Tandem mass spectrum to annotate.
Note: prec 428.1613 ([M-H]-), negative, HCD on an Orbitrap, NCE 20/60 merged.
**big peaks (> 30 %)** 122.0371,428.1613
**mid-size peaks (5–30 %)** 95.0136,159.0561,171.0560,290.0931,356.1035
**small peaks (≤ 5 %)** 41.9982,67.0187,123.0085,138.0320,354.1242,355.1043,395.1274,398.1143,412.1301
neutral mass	429.1689
precursor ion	C25H22N3O4-
formula	C25H23N3O4
rdbe	16
groups	amide; methoxy; benzene ring; pyrimidine
smiles	COc1cc(OC)cc(C(=O)Nc2ccc(-n3c(C)nc4ccccc4c3=O)cc2C)c1
